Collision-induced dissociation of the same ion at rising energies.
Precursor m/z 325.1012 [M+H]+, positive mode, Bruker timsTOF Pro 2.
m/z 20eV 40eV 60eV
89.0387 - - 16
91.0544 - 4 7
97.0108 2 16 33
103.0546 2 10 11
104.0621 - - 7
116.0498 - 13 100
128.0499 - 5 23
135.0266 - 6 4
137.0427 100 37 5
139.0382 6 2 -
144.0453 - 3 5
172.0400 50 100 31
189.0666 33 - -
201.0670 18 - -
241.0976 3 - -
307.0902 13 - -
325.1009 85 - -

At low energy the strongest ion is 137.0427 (C8H9S+), but at high energy 116.0498 (C8H6N+) outgrows it.
fragments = 307.0902 C18H15N2OS+; 201.0670 C11H9N2O2+; 189.0666 C10H9N2O2+; 172.0400 C10H6NO2+; 137.0427 C8H9S+; 128.0499 C9H6N+; 116.0498 C8H6N+; 97.0108 C5H5S+
formula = C18H16N2O2S
smiles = O=C(c1cc2ccccc2[nH]c1=O)N1CCCC1c1ccsc1
